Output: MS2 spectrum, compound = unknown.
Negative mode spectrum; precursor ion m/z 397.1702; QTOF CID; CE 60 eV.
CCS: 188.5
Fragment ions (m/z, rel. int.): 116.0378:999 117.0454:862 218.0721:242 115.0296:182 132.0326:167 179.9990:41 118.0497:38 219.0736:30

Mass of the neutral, [M-H]- basis: 397.1702 + 1.0073 = 398.1775 Da
Note: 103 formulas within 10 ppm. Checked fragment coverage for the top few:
C21H26N4O2S -0.4 ppm, 99%
C21H23F5N2 -1.7 ppm, 92%
C23H27ClN2O2 +3.4 ppm, 96%
C22H27N2O3P +3.9 ppm, 96%
Formula C21H26N4O2S matches the most product ion signal (-0.4 ppm, 11 rings plus double bonds).
Here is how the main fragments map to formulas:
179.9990 C7H4N2O2S-, loss of C14H21N2
117.0454 C7H5N2-, loss of C14H20N2O2S
116.0378 C7H4N2-, loss of C14H21N2O2S
115.0296 C7H3N2-, loss of C14H22N2O2S
These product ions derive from CN(Cc1ccccc1NS(=O)(=O)c1c[nH]c2ncccc12)C1CCCCC1, molecular formula C21H26N4O2S.
